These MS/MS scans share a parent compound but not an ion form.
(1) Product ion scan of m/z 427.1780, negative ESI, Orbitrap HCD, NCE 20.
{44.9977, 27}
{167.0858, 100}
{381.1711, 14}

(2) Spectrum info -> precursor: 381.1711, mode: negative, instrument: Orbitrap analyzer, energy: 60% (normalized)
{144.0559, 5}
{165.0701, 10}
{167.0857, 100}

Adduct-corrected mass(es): 382.1798 from 427.1780 as [M+HCOO]-; 382.1784 from 381.1711 as [M-H]-.
Question: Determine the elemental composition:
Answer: C24H22N4O
Question: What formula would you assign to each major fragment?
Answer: from the [M-H]- precursor, 167.0857 C13H11-; 165.0701 C13H9-; 144.0559 C8H6N3-
Question: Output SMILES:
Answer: O=C(NCCn1cc(-c2cccnc2)cn1)C(c1ccccc1)c1ccccc1
